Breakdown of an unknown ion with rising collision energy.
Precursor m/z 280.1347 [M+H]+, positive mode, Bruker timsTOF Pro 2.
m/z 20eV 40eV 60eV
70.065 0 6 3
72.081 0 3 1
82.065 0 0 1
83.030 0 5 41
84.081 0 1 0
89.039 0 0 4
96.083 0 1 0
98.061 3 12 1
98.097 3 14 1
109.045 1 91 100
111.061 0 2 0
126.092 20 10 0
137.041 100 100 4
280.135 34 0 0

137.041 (C8H6FO+) rules the low-energy spectrum, and 109.045 (C7H6F+) rules the high-energy one.
Question: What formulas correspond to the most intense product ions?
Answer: 137.041 C8H6FO+, 126.092 C7H12NO+, 109.045 C7H6F+, 98.097 C6H12N+, 98.061 C5H8NO+
Question: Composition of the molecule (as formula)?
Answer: C15H18FNO3
Question: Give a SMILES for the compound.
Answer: CCN1CC(COC(=O)c2cc(C)cc(F)c2)CC1=O
